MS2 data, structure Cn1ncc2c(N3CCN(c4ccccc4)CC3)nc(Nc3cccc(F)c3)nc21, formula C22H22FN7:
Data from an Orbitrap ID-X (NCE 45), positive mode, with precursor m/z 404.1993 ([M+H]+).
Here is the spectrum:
strong (>30%): 285.126 [C14H14FN6+]
medium (5-30%): 120.080 [C8H10N+] 146.096 [C10H12N+] 311.142 [C16H16FN6+]
weak (<5%): 44.049 [C2H6N+] 104.049 [C7H6N+] 118.064 [C8H8N+] 242.083 [C12H9FN5+]
